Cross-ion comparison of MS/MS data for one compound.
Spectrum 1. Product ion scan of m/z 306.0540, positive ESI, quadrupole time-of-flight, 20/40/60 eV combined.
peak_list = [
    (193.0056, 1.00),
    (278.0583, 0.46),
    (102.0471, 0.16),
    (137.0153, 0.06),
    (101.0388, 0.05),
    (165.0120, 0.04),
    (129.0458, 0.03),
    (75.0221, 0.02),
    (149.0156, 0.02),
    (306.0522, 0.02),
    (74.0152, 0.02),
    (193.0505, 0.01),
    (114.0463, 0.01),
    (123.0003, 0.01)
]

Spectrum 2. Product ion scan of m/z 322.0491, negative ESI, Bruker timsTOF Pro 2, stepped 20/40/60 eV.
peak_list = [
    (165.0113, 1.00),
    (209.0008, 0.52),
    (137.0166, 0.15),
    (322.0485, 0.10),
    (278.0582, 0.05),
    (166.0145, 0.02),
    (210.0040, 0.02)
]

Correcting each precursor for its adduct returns 323.0573 from 306.0540 as [M+H-H2O]+; 323.0564 from 322.0491 as [M-H]-.
Q: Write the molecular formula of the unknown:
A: C15H14ClNO5
Q: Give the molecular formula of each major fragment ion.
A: from the [M-H]- precursor, 278.0582 C14H13ClNO3-, 165.0113 C9H6ClO-, 137.0166 C8H6Cl-
Q: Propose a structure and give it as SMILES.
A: Cc1c(C(=O)N2CCOCC2C(=O)O)oc2c(Cl)cccc12
